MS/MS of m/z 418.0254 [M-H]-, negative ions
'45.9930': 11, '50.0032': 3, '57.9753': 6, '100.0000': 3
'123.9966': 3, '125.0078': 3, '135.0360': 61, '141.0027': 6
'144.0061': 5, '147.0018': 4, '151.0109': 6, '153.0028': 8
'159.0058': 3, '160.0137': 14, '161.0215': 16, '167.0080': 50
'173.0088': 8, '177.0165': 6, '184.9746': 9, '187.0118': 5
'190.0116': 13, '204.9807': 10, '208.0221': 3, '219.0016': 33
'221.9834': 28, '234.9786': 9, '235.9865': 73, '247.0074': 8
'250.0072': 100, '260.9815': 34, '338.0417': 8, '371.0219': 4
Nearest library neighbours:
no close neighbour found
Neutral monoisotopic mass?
419.0311
Possible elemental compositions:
C9H20Cl2FN3O8S (-1.3 ppm), C12H12ClF2N9S2 (+3.1 ppm), C14H9F4N5O4S (+3.7 ppm); 136 CHNOPSFCl formulas within 5 ppm
Q: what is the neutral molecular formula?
C14H9F4N5O4S
Major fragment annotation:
371.0219 C14H7F4N4O2S-, 167.0080 C7H4FN2S-, 147.0018 C7H3N2S-, 144.0061 C6HF3N-, 57.9753 CNS-, 45.9930 NO2-
2D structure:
O=[N+]([O-])c1cc(C(F)(F)F)cc([N+](=O)[O-])c1NNC(=S)Nc1ccc(F)cc1
Which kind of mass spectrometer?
Orbitrap ID-X
Collision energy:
NCE 30%
